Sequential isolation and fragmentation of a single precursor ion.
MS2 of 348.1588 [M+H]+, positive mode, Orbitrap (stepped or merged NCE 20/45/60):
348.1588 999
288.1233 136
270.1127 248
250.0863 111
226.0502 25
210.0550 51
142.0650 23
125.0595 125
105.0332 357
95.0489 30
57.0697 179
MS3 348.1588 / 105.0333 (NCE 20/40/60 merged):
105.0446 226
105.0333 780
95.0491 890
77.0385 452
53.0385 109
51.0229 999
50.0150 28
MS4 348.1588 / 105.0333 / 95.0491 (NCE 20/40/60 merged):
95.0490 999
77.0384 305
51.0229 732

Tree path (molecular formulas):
C22H22NO3+, minus C15H17NO2 gives C7H5O+
What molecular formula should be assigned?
C22H21NO3
Candidate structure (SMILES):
CCCCc1c(O)[nH]c(-c2ccccc2)c(C(=O)c2ccccc2)c1=O
